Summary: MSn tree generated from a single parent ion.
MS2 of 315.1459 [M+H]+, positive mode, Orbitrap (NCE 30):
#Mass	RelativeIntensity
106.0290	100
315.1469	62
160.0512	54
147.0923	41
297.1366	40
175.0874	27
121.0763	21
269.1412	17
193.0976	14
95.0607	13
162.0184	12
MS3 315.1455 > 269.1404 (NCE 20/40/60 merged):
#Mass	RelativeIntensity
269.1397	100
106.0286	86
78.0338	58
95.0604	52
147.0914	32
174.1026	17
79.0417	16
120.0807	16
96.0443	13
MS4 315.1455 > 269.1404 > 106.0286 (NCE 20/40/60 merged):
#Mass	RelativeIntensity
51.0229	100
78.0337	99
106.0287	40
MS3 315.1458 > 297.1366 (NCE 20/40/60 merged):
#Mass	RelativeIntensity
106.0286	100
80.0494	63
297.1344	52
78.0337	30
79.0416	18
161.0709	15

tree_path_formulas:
C16H19N4O3+ -(CH2O2)-> C15H17N4O+ -(C9H13N3)-> C6H4NO+
C16H19N4O3+ -(H2O)-> C16H17N4O2+
Q: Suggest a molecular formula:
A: C16H18N4O3
Q: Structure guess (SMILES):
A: Cn1cc(C2CC(C(=O)O)CN(C(=O)c3ccncc3)C2)cn1
